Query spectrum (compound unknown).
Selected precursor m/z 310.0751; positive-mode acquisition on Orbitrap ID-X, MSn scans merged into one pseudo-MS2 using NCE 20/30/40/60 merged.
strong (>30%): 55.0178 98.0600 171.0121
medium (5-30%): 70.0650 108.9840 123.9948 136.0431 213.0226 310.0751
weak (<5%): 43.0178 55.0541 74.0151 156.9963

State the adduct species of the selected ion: [M+H]+
Which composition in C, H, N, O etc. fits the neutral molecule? C14H13ClFN3O2
SMILES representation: c1(F)cc(Cl)ccc1-c1noc(CC2CCCC(=O)N2)n1
